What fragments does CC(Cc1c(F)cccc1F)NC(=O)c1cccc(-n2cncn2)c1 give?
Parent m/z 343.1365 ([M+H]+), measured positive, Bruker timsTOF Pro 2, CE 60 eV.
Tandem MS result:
70.040 4
76.031 5
91.041 6
92.049 8
117.045 4
118.053 9
119.060 7
127.036 19
144.056 4
145.064 100
189.077 5
201.077 4
